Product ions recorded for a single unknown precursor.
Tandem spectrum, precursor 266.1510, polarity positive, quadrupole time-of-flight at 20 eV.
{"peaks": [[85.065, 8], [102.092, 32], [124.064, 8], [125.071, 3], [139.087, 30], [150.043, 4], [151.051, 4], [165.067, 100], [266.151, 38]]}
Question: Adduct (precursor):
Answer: [M+H]+
Question: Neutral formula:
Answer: C13H19N3O3
Question: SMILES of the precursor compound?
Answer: COc1ncc(C)cc1NC(=O)NCC1CCCO1
